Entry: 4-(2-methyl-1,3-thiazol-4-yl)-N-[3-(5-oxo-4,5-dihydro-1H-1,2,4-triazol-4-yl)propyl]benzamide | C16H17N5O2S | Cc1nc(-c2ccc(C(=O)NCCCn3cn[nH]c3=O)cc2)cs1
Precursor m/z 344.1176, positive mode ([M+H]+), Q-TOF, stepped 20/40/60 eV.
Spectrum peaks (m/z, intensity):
mz|Int.|Annotation
344.118|6|C16H18N5O2S+
202.033|100|C11H8NOS+
174.038|43|C10H8NS+
173.030|2|C10H7NS+
159.015|2|C9H5NS+
133.011|8|
126.067|2|C5H8N3O+
89.039|7|C7H5+
Collision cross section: 187.3
